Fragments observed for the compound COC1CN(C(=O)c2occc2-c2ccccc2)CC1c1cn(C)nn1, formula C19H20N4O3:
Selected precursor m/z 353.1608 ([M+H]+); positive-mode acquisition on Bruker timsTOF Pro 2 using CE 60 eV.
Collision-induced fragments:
strong (>30%): 115.0549 [C9H7+] 171.0449 [C11H7O2+]
medium (5-30%): 127.0549 [C10H7+] 143.0500 [C10H7O+]
weak (<5%): 77.0389 [C6H5+] 89.0389 94.0655 [C6H8N+]
Ion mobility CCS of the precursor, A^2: 182.9
